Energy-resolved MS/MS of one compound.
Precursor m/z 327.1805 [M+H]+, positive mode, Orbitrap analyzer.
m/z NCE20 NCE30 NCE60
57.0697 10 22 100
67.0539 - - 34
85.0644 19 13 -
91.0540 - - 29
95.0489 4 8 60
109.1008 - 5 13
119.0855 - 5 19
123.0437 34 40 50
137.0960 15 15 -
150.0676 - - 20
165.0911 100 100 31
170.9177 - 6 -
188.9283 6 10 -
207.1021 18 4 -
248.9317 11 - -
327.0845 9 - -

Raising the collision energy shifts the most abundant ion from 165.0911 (C10H13O2+) to 57.0697 (C4H9+).
{"fragments": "207.1021 C12H15O3+, 165.0911 C10H13O2+, 150.0676 C9H10O2+, 137.0960 C9H13O+, 123.0437 C7H7O2+, 119.0855 C9H11+, 109.1008 C8H13+, 95.0489 C6H7O+", "formula": "C17H26O6", "smiles": "CC(=O)OC1C=C(CO)C(=O)C(OC(=O)CC(C)C)C1C(C)C", "name": "[5-acetyloxy-3-(hydroxymethyl)-2-oxo-6-propan-2-ylcyclohex-3-en-1-yl] 3-methylbutanoate"}
